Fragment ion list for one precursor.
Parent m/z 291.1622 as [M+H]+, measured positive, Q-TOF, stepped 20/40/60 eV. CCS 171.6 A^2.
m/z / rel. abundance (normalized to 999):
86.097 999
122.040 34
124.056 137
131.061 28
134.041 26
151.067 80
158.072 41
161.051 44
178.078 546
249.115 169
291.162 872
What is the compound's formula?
C15H19FN4O
SMILES:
CN(CC(=O)Nc1cnn(-c2ccccc2F)c1)C(C)C
